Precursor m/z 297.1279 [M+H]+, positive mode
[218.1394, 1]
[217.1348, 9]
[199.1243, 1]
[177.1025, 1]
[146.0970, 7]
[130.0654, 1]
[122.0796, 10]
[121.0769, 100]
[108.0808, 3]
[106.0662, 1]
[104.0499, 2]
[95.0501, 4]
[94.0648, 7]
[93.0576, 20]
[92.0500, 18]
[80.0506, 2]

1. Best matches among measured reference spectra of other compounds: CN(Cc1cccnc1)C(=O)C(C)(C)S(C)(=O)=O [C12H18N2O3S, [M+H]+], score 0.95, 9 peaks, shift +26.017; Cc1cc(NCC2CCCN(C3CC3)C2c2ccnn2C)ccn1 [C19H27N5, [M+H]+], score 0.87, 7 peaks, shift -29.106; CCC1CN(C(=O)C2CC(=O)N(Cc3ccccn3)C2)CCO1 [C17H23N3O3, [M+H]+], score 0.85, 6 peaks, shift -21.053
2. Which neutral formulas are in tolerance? C22H16O (+1.7 ppm), C19H17FO2 (-2.1 ppm), C13H25ClO3S (-2.3 ppm), C14H20N2O3S (+3.9 ppm), C13H23Cl2FN2 (-5.4 ppm); 35 CHNOPSFCl formulas within 10 ppm
3. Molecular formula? C14H20N2O3S
4. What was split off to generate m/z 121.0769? C7H12O3S
5. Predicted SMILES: CN(Cc1cccnc1)C(=O)C1(S(C)(=O)=O)CCCC1
6. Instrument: Bruker timsTOF Pro 2
7. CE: 40 eV
8. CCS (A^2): 164.5
